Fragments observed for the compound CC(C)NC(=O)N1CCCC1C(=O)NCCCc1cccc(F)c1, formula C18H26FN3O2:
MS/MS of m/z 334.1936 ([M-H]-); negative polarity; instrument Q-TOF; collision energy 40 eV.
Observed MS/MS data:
109.048 ... 0.150
113.071 ... 0.281
123.060 ... 0.073
135.062 ... 0.137
152.088 ... 0.716
221.110 ... 0.195
247.123 ... 0.193
249.141 ... 1.000
CCS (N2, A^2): 185.3
